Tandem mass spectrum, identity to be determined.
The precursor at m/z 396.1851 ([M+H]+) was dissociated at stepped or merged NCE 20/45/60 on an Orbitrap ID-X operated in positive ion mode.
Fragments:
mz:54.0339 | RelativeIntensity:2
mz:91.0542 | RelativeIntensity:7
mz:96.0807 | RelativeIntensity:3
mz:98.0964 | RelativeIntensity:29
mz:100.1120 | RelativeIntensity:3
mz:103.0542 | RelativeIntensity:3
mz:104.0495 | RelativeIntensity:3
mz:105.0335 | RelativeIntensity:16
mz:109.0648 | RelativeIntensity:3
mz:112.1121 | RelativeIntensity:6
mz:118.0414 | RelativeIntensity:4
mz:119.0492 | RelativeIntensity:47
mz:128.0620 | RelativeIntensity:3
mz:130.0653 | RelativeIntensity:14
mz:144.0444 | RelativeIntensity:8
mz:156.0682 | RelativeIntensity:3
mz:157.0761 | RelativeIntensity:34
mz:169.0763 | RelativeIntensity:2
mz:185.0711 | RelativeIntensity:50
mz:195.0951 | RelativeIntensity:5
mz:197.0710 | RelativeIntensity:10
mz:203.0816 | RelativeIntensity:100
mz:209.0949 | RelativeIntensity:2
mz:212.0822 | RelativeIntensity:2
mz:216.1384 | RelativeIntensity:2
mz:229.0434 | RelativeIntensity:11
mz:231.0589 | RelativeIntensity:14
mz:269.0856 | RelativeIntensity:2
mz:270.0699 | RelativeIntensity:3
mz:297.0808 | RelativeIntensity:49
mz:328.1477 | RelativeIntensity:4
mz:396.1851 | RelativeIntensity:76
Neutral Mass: 395.1780
Precursor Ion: C21H26N5OS+
Fragments: 297.0808 C15H13N4OS+, 185.0711 C11H9N2O+, 119.0492 C8H7O+
Diagnostic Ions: 105.0335 = benzoyl, 91.0542 = benzyl/tropylium
Formula: C21H25N5OS
Rdbe: 12
Groups: amide, tertiary amine, benzene ring, piperidine, imidazole, thiazole
Smiles: c1cncn1Cc1cccc(C(=O)Nc2nc(CN3CCCC(C)C3)cs2)c1
